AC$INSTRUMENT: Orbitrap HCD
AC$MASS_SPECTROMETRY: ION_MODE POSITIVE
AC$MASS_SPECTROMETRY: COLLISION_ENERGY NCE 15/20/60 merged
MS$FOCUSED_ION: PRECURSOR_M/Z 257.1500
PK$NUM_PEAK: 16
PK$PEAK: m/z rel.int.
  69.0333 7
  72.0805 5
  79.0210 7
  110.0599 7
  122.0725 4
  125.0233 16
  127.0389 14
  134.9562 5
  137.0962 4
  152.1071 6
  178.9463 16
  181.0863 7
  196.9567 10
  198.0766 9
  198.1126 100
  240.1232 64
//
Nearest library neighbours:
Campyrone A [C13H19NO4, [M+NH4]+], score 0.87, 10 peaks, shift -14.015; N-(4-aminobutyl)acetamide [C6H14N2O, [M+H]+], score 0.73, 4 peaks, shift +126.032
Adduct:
[M+NH4]+
What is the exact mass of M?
239.1158
Write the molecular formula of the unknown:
C12H17NO4
What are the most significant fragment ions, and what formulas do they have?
240.1232 C12H18NO4+; 198.1126 C10H16NO3+; 198.0766 C9H12NO4+; 181.0863 C10H13O3+; 127.0389 C6H7O3+; 125.0233 C6H5O3+; 110.0599 C6H8NO+; 69.0333 C4H5O+
Ring/double-bond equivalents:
5
How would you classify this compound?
Organoheterocyclic compounds > Pyrans > Pyranones and derivatives
Biosynthetic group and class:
Polyketides > Cyclic polyketides > 2-pyrone derivatives
Present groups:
amide; methoxy
Best-matching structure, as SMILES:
C(C)(=O)NC(c1cc(OC)cc(=O)o1)C(C)C
Identity:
Campyrone C
Known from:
Aspergillus niger
